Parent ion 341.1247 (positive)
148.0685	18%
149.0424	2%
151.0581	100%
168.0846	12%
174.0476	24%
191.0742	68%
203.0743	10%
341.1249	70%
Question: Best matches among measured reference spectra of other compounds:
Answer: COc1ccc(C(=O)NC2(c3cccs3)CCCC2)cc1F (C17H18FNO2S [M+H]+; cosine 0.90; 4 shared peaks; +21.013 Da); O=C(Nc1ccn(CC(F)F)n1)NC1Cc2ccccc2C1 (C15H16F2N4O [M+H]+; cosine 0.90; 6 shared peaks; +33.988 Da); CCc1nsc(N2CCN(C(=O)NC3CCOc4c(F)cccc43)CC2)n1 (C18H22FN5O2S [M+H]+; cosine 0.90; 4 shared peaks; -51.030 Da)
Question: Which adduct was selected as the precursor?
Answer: [M+H]+
Question: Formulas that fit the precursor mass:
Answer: C15H18F2N4OS (+1.4 ppm), C14H20ClF3N2O2 (+2.6 ppm), C15H21N2O5P (-4.1 ppm), C16H27Cl2FS (-6.0 ppm), C17H21FO4S (+8.7 ppm); 74 CHNOPSFCl formulas within 10 ppm
Question: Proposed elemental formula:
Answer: C15H18F2N4OS
Question: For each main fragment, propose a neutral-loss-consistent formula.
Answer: 203.0743 C7H9F2N4O+; 191.0742 C6H9F2N4O+; 174.0476 C6H6F2N3O+; 168.0846 C9H14NS+; 151.0581 C9H11S+; 148.0685 C5H8F2N3+
Question: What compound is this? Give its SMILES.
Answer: CCC1c2ccsc2CCN1C(=O)Nc1ccn(CC(F)F)n1
Question: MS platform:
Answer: Bruker timsTOF Pro 2
Question: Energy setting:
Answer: 20 eV
Question: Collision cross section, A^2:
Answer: 179.7
